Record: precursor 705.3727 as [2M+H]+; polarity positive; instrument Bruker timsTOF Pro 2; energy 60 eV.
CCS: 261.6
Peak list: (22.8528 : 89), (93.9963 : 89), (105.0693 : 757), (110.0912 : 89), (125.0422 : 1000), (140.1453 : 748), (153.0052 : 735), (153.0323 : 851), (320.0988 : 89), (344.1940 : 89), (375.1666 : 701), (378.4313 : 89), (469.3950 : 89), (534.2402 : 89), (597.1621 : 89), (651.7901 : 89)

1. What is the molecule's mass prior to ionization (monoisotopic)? 352.1821
2. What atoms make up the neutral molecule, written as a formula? C18H28N2O3S
3. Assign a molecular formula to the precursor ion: C36H57N4O6S2+
4. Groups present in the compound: amide, sulfonamide, benzene ring
5. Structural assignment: Cc1ccc(C)c(S(=O)(=O)NC(C)(C)C(=O)NCC2CCCC2)c1
